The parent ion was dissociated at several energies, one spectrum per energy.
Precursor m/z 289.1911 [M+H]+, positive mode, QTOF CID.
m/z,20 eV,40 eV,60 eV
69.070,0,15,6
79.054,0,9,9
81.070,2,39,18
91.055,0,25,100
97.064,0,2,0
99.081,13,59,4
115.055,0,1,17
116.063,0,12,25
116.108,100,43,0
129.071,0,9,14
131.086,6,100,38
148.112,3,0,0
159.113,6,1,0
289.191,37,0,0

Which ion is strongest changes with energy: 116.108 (C6H14NO+) at the low end, 91.055 (C7H7+) at the high end.
Question: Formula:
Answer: C17H24N2O2
Question: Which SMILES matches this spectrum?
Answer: CC(NC(=O)NC1(C)Cc2ccccc2C1)C1CCOC1
Question: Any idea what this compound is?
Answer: 3-(2-methyl-2,3-dihydro-1H-inden-2-yl)-1-[1-(oxolan-3-yl)ethyl]urea
